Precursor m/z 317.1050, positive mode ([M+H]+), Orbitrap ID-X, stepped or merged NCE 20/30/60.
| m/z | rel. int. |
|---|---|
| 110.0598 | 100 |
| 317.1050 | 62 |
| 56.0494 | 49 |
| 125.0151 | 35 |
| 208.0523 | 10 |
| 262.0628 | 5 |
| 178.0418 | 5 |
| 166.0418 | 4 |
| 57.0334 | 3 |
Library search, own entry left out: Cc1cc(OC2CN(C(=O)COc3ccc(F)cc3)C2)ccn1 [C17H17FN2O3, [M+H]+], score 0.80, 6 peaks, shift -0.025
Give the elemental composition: C17H17ClN2O2
Anyone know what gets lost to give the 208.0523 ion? C6H7NO
Functional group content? amide, benzene ring, pyridine, aryl chloride
Which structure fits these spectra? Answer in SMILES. Cc1cc(OC2CN(C(=O)Cc3ccc(Cl)cc3)C2)ccn1
